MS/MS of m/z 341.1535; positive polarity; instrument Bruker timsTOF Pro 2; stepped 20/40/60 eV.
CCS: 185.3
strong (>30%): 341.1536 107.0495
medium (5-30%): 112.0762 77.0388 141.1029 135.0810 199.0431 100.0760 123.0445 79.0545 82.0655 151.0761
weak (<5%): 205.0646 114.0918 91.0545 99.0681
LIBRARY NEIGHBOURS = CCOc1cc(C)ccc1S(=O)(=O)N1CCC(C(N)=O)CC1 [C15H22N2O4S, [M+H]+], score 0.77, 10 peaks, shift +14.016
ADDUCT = [M+H]+
FORMULA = C16H24N2O4S
PRECURSOR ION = C16H25N2O4S+
FRAGMENTS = 141.1029 C7H13N2O+, 135.0810 C9H11O+, 112.0762 C6H10NO+, 107.0495 C7H7O+, 77.0388 C6H5+
DIAGNOSTIC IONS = 100.0760 = methylene-morpholinium; 77.0388 = phenyl
RDBE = 6
SMILES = CCOc1ccc(S(=O)(=O)N2CC3OCCN(C)C3C2)c(C)c1
